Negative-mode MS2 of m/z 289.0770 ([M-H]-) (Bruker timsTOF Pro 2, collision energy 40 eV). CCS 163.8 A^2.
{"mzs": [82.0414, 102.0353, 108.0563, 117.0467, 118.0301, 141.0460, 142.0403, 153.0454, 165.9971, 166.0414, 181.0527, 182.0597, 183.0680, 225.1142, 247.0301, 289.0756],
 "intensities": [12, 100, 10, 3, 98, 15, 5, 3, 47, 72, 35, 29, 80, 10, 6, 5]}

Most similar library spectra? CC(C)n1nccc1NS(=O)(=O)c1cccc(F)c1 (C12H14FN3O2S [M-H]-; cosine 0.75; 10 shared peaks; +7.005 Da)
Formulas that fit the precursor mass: C9H17ClF2N2O4 (-0.7 ppm), C13H14N4O2S (+1.8 ppm), C11H19N2O3PS (-3.9 ppm), C7H17Cl2FN6O (+6.1 ppm), C7H19ClN4O4S (+9.4 ppm); 47 CHNOPSFCl formulas within 10 ppm
Deduce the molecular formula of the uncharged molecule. C13H14N4O2S
Precursor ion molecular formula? C13H13N4O2S-
Any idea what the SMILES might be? N(c1ccnn1C(C)C)S(=O)(=O)c1ccc(C#N)cc1
What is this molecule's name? 4-cyano-N-[1-(propan-2-yl)-1H-pyrazol-5-yl]benzene-1-sulfonamide
